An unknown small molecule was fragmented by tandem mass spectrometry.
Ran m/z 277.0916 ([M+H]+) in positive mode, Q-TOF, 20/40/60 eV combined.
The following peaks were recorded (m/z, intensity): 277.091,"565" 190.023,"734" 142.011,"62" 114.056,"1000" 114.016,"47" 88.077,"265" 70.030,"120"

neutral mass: 276.0834
precursor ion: C10H12F3N4O2+
fragments: 190.023 C6H3F3N3O+; 114.056 C5H8NO2+; 88.077 C4H10NO+; 70.030 C3H4NO+
neutral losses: C4H9NO (morpholine) to 190.023
formula: C10H11F3N4O2
rdbe: 6
groups: urea; morpholine; trifluoromethyl
smiles: O=C(Nc1ccc(C(F)(F)F)nn1)N1CCOCC1
